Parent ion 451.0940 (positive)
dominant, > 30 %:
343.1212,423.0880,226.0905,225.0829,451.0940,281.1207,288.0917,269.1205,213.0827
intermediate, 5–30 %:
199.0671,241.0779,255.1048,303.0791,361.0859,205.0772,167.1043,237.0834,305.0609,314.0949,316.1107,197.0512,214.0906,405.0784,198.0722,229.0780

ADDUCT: [M+H]+
NEUTRAL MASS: 450.0853
FORMULA: C17H16FN6O6P
CLASS: Pyridines and derivatives / Phenylpyridines
GROUPS: phosphate, carbamate, benzene ring, pyridine, aryl fluoride
SMILES: Cn1nnc(-c2ccc(-c3ccc(N4CC(COP(=O)(O)O)OC4=O)cc3F)cn2)n1
NAME: Tedizolid phosphate
INSTRUMENT: Orbitrap ID-X
COLLISION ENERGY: merged NCE 20/30/60
